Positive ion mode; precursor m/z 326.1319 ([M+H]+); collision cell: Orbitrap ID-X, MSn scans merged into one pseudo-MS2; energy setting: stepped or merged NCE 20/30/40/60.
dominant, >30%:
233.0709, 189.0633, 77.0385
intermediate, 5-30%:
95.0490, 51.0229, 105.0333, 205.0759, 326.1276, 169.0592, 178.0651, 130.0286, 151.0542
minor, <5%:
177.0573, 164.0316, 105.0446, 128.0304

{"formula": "C18H19N3OS", "precursor_ion": "C18H20N3OS+", "fragments": "105.0333 C7H5O+; 95.0490 C6H7O+; 77.0385 C6H5+", "rdbe": "11", "smiles": "COc1ccc(NC(=S)NCCc2c[nH]c3ccccc23)cc1"}
